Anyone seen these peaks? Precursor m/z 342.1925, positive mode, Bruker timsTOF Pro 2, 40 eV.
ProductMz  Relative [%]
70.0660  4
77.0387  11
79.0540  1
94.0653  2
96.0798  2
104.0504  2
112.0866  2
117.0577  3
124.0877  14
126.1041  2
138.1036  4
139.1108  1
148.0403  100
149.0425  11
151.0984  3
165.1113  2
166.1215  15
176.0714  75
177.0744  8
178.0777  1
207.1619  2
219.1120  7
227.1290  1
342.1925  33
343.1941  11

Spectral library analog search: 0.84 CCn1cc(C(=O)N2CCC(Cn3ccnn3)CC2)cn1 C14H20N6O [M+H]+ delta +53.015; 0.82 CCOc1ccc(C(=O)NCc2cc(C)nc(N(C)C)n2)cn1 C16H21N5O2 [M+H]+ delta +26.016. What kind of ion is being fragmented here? [M+H]+. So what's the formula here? C18H23N5O2. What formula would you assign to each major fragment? 219.1120 C12H15N2O2+, 176.0714 C10H10NO2+, 148.0403 C8H6NO2+, 124.0877 C6H10N3+, 77.0387 C6H5+. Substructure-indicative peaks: 77.0387 = phenyl. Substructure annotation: tertiary amine, benzene ring. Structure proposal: CC(C)c1nnc2n1CCN(CCCn1c(=O)oc3ccccc31)C2.
